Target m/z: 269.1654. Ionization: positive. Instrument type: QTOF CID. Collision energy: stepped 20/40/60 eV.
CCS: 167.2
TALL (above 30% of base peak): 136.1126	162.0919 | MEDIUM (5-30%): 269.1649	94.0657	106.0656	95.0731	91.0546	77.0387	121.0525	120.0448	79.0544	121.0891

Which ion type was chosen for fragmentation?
[M+H]+
Mass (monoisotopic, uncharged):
268.1576
Precursor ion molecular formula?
C17H21N2O+
Which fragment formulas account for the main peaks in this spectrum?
162.0919 C10H12NO+; 136.1126 C9H14N+; 121.0525 C7H7NO+; 106.0656 C7H8N+; 95.0731 C6H9N+; 94.0657 C6H8N+; 91.0546 C7H7+; 77.0387 C6H5+
Write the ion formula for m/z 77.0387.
C6H5+
Proposed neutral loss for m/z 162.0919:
C7H9N
Do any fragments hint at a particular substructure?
77.0387 = phenyl
Identify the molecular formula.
C17H20N2O
Note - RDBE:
9
Can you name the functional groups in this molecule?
amide; benzene ring
Structural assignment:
Cc1ccc(NC(=O)c2cc(C)n(C3CC3)c2C)cc1
